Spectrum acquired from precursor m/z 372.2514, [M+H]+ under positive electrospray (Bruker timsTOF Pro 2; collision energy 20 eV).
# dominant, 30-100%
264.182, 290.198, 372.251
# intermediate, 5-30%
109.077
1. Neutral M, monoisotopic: 371.2434
2. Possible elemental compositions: C19H29N7O (+2.1 ppm), C18H34ClN5O (-2.9 ppm), C16H35F2N3O2S (+6.2 ppm), C13H34ClN7O3 (+8.0 ppm), C11H30FN9O4 (+9.8 ppm); 26 CHNOPSFCl formulas within 10 ppm
3. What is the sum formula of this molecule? C19H29N7O
4. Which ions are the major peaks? 290.198 C15H24N5O+; 264.182 C13H22N5O+; 109.077 C6H9N2+
5. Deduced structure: Cc1nc(C(=O)N(C)C)nc(N2CCC(NC(C)c3nccn3C)C2)c1C
